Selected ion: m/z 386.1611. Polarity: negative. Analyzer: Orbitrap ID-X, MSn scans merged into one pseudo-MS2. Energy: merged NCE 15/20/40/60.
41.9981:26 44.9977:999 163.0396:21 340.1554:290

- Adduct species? [M+HCOO]-
- Possible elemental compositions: C20H23NO4 (+0.6 ppm), C13H23N7O2S (-1.5 ppm), C15H26F3NO2S (-2.2 ppm); 20 CHNOPSFCl formulas within 5 ppm
- MolecularFormula: C20H23NO4
- Which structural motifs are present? amide; alcohol; benzene ring
- Compound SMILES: CCC(C(=O)NCCC(O)c1ccc2c(c1)OCO2)c1ccccc1
